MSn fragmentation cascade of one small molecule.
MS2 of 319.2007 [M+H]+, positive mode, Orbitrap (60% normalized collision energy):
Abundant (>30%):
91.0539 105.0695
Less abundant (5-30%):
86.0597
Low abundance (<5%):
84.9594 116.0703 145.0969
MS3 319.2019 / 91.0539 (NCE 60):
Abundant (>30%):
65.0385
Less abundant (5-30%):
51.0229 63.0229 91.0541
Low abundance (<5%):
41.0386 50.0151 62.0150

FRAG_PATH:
C18H27N2O3+, minus C11H20N2O3 gives C7H7+
FORMULA	C18H26N2O3
SMILES	CNC(=O)C1CN(C(=O)C(Cc2ccccc2)C(C)C)CCO1
